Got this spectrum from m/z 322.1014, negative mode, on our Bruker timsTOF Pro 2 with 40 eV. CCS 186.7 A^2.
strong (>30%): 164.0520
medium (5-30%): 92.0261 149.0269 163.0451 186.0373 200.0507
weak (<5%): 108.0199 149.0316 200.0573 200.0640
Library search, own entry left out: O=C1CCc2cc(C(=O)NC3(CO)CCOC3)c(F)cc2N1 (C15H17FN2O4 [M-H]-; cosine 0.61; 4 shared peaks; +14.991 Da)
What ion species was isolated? [M-H]-
Neutral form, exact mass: 323.1081
Which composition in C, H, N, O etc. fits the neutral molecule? C15H15F2N3O3
Report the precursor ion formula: C15H14F2N3O3-
Substructure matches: ester; amide; benzene ring; pyrazole; aryl fluoride
SMILES: CCOC(=O)c1cc(NC(=O)C(C)c2c(F)cccc2F)[nH]n1
What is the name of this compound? ethyl 5-[2-(2,6-difluorophenyl)propanamido]-1H-pyrazole-3-carboxylate
